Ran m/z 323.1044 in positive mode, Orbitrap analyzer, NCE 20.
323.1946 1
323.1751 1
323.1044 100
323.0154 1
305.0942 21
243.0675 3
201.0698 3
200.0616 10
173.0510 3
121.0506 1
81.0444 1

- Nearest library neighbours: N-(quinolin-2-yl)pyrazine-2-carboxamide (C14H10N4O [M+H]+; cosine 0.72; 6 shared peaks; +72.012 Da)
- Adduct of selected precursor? [M+H]+
- Possible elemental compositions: C17H19ClO4 (-0.2 ppm), C16H11FN6O (-2.2 ppm), C14H20ClFO5 (-3.7 ppm), C13H20F2N2OS2 (-4.3 ppm); 35 CHNOPSFCl formulas within 5 ppm
- Formula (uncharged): C16H11FN6O
- From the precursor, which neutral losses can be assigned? H2O (water) to 305.0942
- Report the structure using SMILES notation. Fc1ccc2c(c1)nc(NNC(=O)c1cnccn1)c1cccn12
